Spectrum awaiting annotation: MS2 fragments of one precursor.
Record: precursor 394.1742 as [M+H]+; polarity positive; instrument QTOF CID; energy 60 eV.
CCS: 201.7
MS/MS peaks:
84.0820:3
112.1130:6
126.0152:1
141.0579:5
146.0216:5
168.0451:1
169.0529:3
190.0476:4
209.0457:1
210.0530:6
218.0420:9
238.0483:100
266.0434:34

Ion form [M+H]+; neutral M computed as 394.1742 - 1.0073 = 393.1669.
Elemental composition C20H22F3N3O2 (+1.3 ppm, RDBE 10), picked from 98 formulas within 10 ppm.
Peak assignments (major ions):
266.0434 C13H7F3NO2+, loss of C7H16N2
238.0483 C12H7F3NO+, loss of C8H16N2O
210.0530 C11H7F3N+, loss of C9H16N2O2
146.0216 C6H3F3N+, loss of C14H20N2O2
112.1130 C7H14N+, loss of C13H9F3N2O2
Substructures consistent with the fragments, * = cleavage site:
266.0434 *C(=O)c1ccc(Oc2ccc(C(F)(F)F)cn2)cc1
238.0483 *c1ccc(Oc2ccc(C(F)(F)F)cn2)cc1
146.0216 *c1ccc(C(F)(F)F)cn1
112.1130 *C1CCN(CC)CC1
Hence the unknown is CCN1CCC(NC(=O)c2ccc(Oc3ccc(C(F)(F)F)cn3)cc2)CC1, corresponding to C20H22F3N3O2.
